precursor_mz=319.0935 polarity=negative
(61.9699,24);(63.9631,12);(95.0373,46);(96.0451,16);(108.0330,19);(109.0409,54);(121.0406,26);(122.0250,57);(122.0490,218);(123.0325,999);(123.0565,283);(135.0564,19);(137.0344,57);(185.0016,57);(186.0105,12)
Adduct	[M-H]-
Candidate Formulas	C13H18F2N2O3S (+0.5 ppm), C8H22ClN4O5P (-2.7 ppm), C7H19F2N6O2PS (+3.7 ppm), C18H18ClFO2 (+8.9 ppm); 70 CHNOPSFCl formulas within 10 ppm
Formula	C13H18F2N2O3S
Fragments	185.0016 C6H5N2O3S-; 123.0565 C6H7N2O-; 122.0490 C6H6N2O-; 109.0409 C5H5N2O-; 95.0373 C5H5NO-
Rdbe	5
Smiles	Cc1cc(NS(=O)(=O)CC2CCCC(F)(F)C2)c[nH]c1=O
Name	1-(3,3-difluorocyclohexyl)-N-(5-methyl-6-oxo-1,6-dihydropyridin-3-yl)methanesulfonamide
Instrument	Bruker timsTOF Pro 2
Collision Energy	60 eV
Ccs	172.2
